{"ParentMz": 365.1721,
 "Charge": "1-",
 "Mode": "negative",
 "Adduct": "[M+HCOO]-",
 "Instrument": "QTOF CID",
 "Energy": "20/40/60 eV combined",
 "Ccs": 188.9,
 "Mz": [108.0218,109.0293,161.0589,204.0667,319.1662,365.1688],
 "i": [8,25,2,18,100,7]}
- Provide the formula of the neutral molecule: C17H24N2O4
- Peak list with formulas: 319.1662 C17H23N2O4-; 204.0667 C11H10NO3-; 109.0293 C6H5O2-; 108.0218 C6H4O2-
- Detected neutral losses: CH2O2 (formic acid from the adduct) to 319.1662
- Number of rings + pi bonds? 7
- SMILES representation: CC1(O)CCCN(C(=O)NCCC2COc3ccccc3O2)C1
- Identify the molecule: N-[2-(2,3-dihydro-1,4-benzodioxin-2-yl)ethyl]-3-hydroxy-3-methylpiperidine-1-carboxamide
